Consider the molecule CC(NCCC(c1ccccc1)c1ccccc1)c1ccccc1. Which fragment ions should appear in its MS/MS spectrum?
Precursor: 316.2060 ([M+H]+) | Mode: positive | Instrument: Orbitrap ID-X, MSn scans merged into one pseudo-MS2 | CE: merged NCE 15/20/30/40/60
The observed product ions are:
MINOR (0-5%) | 195.1167 [C15H15+]
MODERATE (5-30%) | 51.0229 [C4H3+], 65.0384, 77.0384 [C6H5+], 79.0540 [C6H7+], 103.0540 [C8H7+], 115.0541 [C9H7+], 117.0698 [C9H9+], 152.0619, 165.0698 [C13H9+], 166.0776 [C13H10+], 212.1433 [C15H18N+]
MAJOR (30-100%) | 91.0540 [C7H7+], 105.0697 [C8H9+], 167.0854 [C13H11+]
